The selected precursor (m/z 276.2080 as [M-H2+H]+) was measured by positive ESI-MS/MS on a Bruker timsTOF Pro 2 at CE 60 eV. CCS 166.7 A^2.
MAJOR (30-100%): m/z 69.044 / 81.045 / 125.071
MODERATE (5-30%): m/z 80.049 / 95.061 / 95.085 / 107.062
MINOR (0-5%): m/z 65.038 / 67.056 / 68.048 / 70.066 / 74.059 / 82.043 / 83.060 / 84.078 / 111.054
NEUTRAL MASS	277.2154
PRECURSOR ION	C16H26N3O+
FRAGMENTS	125.071 C6H9N2O+, 107.062 C6H7N2+, 95.061 C5H7N2+, 81.045 C4H5N2+, 69.044 C3H5N2+
DIAGNOSTIC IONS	70.066 = pyrrolinium (proline/pyrrolidine immonium)
FORMULA	C16H27N3O
RDBE	5
GROUPS	alcohol, tertiary amine, pyrrolidine, pyrazole
SMILES	OC(CN1CCCC1C1CCCCC1)Cn1cccn1
